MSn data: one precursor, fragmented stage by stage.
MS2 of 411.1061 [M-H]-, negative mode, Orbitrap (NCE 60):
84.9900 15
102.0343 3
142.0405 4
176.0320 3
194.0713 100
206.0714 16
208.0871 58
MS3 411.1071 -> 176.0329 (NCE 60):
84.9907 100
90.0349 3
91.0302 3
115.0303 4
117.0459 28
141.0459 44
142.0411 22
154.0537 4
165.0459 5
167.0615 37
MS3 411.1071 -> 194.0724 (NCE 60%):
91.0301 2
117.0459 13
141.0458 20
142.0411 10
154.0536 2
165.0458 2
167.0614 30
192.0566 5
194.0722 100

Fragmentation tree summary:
C21H14F3N4O2- -(C14H9N3O)-> C7H5F3NO-
C21H14F3N4O2- -(C9H6F3NO2)-> C12H8N3-
{"formula": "C21H15F3N4O2", "smiles": "O=C(Cn1c(-c2ccccn2)nc2ccccc21)Nc1ccc(OC(F)(F)F)cc1"}
